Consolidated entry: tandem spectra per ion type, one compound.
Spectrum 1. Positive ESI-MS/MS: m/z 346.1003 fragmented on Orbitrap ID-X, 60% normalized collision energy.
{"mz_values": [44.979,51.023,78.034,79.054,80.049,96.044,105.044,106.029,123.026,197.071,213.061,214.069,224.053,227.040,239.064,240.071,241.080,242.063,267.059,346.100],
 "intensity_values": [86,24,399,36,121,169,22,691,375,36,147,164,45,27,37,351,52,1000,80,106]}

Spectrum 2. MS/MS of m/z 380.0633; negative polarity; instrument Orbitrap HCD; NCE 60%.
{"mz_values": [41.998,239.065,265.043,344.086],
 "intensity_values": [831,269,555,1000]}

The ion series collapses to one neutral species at 345.0930 from 346.1003 as [M+H]+; 345.0939 from 380.0633 as [M+Cl]-.
1. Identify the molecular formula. C20H15N3OS
2. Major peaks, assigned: from the [M+H]+ precursor, 267.059 C15H11N2OS+, 240.071 C14H12N2S+, 106.029 C6H4NO+, 80.049 C5H6N+, 78.034 C5H4N+
3. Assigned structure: c12ccc(C)cc1sc(-c1ccc(NC(=O)c3cccnc3)cc1)n2
